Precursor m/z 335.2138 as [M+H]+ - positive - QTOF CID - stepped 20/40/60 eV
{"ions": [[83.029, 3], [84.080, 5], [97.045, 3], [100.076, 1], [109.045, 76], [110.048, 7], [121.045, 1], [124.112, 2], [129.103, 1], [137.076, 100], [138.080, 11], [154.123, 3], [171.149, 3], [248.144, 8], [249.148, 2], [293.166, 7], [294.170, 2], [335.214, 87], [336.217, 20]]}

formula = C19H27FN2O2
smiles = CC1CN(C(=O)C(C)(C)c2ccc(F)cc2)CC1N1CCOCC1
name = 2-(4-fluorophenyl)-2-methyl-1-[3-methyl-4-(morpholin-4-yl)pyrrolidin-1-yl]propan-1-one
